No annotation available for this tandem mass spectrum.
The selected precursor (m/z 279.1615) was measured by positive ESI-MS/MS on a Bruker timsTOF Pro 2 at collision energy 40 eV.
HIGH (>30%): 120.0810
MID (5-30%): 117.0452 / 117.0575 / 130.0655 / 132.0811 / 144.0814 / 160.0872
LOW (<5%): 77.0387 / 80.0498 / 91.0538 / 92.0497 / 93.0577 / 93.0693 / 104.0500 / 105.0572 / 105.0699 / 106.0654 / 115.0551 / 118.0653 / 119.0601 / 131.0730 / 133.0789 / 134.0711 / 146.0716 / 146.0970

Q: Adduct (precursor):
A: [M+H]+
Q: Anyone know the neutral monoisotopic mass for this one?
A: 278.1531
Q: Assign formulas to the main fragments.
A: 160.0872 C9H10N3+, 132.0811 C9H10N+, 130.0655 C9H8N+, 120.0810 C8H10N+, 117.0575 C8H7N+
Q: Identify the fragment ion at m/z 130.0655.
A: C9H8N+
Q: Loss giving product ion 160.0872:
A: C8H9N
Q: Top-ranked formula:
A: C17H18N4
Q: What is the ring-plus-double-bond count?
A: 11
Q: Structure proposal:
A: Cc1nc(N2CCCC(c3ccncc3)C2)ccc1C#N
